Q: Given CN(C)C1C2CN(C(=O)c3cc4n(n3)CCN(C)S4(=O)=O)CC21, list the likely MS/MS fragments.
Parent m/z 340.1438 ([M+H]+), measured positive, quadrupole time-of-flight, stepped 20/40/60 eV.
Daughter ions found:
(340.1446 100) C14H22N5O3S+, (295.0866 3) C12H15N4O3S+, (214.0291 81) C7H8N3O3S+, (156.9714 2) C4HN2O3S+, (110.0972 4) C7H12N+, (98.0973 7) C6H12N+
